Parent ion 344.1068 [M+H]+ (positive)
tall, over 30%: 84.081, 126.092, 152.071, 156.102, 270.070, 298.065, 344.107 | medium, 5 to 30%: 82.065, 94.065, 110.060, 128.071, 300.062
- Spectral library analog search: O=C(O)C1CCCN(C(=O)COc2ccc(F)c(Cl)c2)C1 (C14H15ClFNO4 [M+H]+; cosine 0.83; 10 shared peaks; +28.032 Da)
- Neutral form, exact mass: 343.0987
- Formula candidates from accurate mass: C16H19ClFNO4 (+2.5 ppm), C9H22ClN7OS2 (-6.0 ppm), C18H18NO4P (+6.4 ppm); 77 CHNOPSFCl formulas within 10 ppm
- Which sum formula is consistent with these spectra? C16H19ClFNO4
- Elucidated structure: CCOC(=O)C1CCCN(C(=O)COc2ccc(F)cc2Cl)C1
- MS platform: Bruker timsTOF Pro 2
- Energy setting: stepped 20/40/60 eV
- Collision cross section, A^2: 175.8
